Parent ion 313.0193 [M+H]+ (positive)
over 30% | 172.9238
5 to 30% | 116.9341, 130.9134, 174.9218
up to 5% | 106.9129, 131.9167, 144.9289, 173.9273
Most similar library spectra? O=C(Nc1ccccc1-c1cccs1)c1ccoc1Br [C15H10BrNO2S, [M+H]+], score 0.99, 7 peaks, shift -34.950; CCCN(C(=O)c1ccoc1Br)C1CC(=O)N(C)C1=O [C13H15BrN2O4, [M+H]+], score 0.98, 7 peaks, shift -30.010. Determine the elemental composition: C12H13BrN2O3. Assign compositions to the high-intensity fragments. 172.9238 C5H2BrO2+; 116.9341 C3H2Br+. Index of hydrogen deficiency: 7. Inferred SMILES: c1cc(C(=O)N2CCCC3C(=O)NCC32)c(Br)o1. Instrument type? Bruker timsTOF Pro 2. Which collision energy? 40 eV.
